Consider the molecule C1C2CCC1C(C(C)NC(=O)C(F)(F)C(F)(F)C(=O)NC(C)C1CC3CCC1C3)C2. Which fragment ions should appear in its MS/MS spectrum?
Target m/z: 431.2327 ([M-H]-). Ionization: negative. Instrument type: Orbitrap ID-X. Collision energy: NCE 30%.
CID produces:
41.9979	0.11 (CNO-)
80.9950	0.12
246.1093	0.08
266.1154	1.00
431.2306	0.17
